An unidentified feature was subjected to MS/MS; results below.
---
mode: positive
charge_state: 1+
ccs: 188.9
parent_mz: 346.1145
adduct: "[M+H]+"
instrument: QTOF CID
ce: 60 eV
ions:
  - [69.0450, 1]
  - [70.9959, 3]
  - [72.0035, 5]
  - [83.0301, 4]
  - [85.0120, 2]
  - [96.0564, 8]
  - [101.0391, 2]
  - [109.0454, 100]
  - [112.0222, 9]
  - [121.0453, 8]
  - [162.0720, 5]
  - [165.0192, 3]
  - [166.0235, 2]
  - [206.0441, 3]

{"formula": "C16H16FN5OS", "smiles": "Cc1nc(Cc2ccc(F)cc2)sc1C(=O)NCc1ncn(C)n1"}
